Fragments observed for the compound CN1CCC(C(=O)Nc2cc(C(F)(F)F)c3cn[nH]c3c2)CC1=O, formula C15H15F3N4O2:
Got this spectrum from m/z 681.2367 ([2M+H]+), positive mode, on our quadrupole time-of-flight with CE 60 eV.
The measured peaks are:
**s (over 30%)** 140.071 [C7H10NO2+]
**m (5 to 30%)** 112.076 [C6H10NO+]; 202.059 [C8H7F3N3+]
**w (up to 5%)** 122.060 [C7H8NO+]; 96.045 [C5H6NO+]
